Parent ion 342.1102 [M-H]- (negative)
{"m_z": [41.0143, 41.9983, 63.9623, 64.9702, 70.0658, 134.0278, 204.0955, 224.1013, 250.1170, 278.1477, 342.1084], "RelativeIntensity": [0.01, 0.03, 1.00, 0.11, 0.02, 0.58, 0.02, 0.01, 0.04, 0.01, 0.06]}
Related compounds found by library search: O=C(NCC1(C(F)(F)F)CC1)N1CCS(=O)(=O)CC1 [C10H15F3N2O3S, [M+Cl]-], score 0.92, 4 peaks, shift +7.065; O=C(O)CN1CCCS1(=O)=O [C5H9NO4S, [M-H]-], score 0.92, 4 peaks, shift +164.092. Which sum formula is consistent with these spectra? C12H20F3N3O3S. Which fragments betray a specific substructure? 41.9983 = cyanate. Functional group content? sulfone, tertiary amine, urea, pyrrolidine, trifluoromethyl. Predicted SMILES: O=C(NCC1CCN(CC(F)(F)F)C1)N1CCS(=O)(=O)CC1. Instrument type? Orbitrap ID-X, MSn scans merged into one pseudo-MS2. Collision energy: merged NCE 20/30/40/60.
